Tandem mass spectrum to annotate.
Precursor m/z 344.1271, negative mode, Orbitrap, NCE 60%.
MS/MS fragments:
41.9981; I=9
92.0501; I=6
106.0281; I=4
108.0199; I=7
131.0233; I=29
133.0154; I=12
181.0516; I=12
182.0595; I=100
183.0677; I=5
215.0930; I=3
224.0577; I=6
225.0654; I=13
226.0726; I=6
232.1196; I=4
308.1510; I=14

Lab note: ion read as [M+Cl]-, so M = 344.1271 - 34.9694 = 309.1577 Da.
Got 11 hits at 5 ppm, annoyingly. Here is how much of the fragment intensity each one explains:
C12H19F4N5 +0.1 ppm, 72%
C9H23N7O3S -2.0 ppm, 56%
C13H24FNO6 -3.5 ppm, 19%
C9H20F5N5O -3.6 ppm, 32%
C17H19N5O -4.1 ppm, 90%
Preferred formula C17H19N5O -- -4.1 ppm, RDBE 11, strongest fragment support.
Fragment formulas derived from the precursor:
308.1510 C17H18N5O-, loss of hydrogen chloride (ClH)
225.0654 C11H7N5O-, loss of C6H12Cl
224.0577 C11H6N5O-, loss of C6H13Cl
182.0595 C10H6N4-, loss of C7H13ClNO
181.0516 C10H5N4-, loss of C7H14ClNO
133.0154 C5HN4O-, loss of C12H18ClN
131.0233 C5HN5-, loss of C12H18ClO
Substructures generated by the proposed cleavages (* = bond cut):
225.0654 *Nc1nc(Oc2ccccc2)nc2nc[nH]c12
224.0577 *Nc1nc(Oc2ccccc2)nc2nc[nH]c12
133.0154 *Oc1nc(*)c2[nH]cnc2n1
131.0233 *Nc1nc(*)nc2nc[nH]c12
The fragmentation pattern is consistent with c1ccc(Oc2nc(NC3CCCCC3)c3[nH]cnc3n2)cc1, formula C17H19N5O.
